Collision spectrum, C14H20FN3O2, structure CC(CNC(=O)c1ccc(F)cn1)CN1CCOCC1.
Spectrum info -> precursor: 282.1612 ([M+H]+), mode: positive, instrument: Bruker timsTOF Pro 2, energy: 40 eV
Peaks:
LARGE (over 30%): 96.0248 [C5H3FN+], 124.0197 [C6H3FNO+], 153.0464 [C7H6FN2O+]
MEDIUM (5 to 30%): 123.0357 [C6H4FN2+], 177.0829 [C10H10FN2+], 195.0931 [C10H12FN2O+]
SMALL (up to 5%): 100.0759 [C5H10NO+], 141.0467 [C6H6FN2O+]
CCS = 161.7
